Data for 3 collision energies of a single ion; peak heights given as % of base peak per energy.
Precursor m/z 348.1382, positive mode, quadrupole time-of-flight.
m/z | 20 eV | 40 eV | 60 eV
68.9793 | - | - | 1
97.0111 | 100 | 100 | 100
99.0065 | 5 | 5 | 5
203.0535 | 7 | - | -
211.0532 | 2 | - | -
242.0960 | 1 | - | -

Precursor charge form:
[M+H]+
Chemical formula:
C17H21N3O3S
Elucidated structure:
CNC(=O)NC(=O)CN(C)Cc1ccc(OCc2cccs2)cc1
